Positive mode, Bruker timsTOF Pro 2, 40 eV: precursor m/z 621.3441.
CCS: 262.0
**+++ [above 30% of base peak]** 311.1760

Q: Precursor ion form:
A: [2M+H]+
Q: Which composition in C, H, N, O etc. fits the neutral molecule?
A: C19H22N2O2
Q: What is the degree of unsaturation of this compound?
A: 10
